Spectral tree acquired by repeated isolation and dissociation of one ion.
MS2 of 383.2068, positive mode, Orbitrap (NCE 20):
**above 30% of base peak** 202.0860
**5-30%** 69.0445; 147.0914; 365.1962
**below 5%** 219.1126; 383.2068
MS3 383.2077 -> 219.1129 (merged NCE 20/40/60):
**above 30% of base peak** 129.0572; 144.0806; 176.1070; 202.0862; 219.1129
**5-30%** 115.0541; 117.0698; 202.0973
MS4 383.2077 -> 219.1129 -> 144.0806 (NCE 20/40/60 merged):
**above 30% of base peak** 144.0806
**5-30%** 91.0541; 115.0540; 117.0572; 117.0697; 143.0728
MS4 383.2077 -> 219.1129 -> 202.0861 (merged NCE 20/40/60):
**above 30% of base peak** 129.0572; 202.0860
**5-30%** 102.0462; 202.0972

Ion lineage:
C21H27N4O3+ -(C9H12N2O)-> C12H15N2O2+ -(C2H5NO2)-> C10H10N+
C21H27N4O3+ -(C9H12N2O)-> C12H15N2O2+ -(H3N)-> C12H12NO2+
1. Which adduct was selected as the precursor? [M+H]+
2. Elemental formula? C21H26N4O3
3. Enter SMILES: COCCn1ccc2c(C(=O)NC3CC(Cn4cccn4)CC3O)cccc21
